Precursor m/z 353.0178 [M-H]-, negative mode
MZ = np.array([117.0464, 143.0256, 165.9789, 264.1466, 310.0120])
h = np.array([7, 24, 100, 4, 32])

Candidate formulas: C16H10N4O2S2 (+1.6 ppm), C15H6N4O7 (+4.0 ppm), C12H10ClF3N2O5 (+5.8 ppm); 161 CHNOPSFCl formulas within 10 ppm
MolecularFormula: C16H10N4O2S2
Product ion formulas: 165.9789 C7H4NS2-; 143.0256 C8H3N2O-; 117.0464 C7H5N2-
What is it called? N-[3-(1,3,4-oxadiazol-2-yl)phenyl]-2-(thiophen-2-yl)-1,3-thiazole-4-carboxamide
Enter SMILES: O=C(Nc1cccc(-c2nnco2)c1)c1csc(-c2cccs2)n1
Instrument: Bruker timsTOF Pro 2
Which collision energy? 40 eV
CCS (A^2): 187.7
